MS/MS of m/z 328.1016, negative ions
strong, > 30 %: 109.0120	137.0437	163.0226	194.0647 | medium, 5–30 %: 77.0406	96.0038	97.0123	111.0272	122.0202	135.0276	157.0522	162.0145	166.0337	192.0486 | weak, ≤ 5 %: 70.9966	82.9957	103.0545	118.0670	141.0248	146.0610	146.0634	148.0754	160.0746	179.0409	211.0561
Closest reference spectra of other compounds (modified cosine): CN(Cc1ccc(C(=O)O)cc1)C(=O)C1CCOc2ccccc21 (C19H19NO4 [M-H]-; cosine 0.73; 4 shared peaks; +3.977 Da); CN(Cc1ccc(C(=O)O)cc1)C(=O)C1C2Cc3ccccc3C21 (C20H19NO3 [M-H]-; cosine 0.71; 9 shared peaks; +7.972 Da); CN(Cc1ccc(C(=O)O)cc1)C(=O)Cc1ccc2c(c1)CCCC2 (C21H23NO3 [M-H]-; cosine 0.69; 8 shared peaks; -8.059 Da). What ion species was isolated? [M-H]-. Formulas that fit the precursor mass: C18H19NO3S (+0.9 ppm), C12H22Cl2FN3O2 (+4.8 ppm), C13H19F4NO2S (+4.9 ppm); 55 CHNOPSFCl formulas within 10 ppm. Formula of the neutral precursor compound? C18H19NO3S. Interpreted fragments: 194.0647 C10H12NOS-, 163.0226 C9H7OS-, 137.0437 C8H9S-. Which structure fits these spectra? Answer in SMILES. Cc1ccsc1C1CC1C(=O)N(C)Cc1ccc(C(=O)O)cc1. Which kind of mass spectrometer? Bruker timsTOF Pro 2. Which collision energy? 40 eV. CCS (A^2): 181.5.
